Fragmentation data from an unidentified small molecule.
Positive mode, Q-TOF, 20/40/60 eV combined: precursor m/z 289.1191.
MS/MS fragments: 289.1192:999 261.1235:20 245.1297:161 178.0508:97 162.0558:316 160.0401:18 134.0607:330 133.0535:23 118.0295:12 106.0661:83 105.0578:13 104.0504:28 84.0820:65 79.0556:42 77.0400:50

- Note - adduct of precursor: [M+H]+
- Composition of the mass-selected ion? C15H17N2O4+
- What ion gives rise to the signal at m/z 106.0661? C7H8N+
- So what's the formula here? C15H16N2O4
- Key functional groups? carboxylic acid; amide; pyridine; piperidine; furan
- Candidate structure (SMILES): Cc1ccc2oc(C(=O)N3CCCCC3C(=O)O)cc2n1
